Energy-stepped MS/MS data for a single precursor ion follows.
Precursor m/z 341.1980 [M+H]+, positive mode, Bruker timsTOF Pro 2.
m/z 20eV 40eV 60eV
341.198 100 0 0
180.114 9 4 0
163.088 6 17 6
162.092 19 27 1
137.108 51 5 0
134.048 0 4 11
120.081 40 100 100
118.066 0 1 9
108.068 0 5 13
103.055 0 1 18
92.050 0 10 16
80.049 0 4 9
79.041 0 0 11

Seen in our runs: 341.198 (C19H25N4O2+) tops the low-energy scan, 120.081 (C8H10N+) tops the high-energy scan.
FRAGMENTS: 163.088 C9H11N2O+, 162.092 C10H12NO+, 137.108 C8H13N2+, 134.048 C7H6N2O+, 120.081 C8H10N+, 108.068 C6H8N2+, 103.055 C8H7+, 92.050 C6H6N+
FORMULA: C19H24N4O2
SMILES: CCC(NC(=O)NC(C)c1cccc(NC(C)=O)c1)c1ccncc1
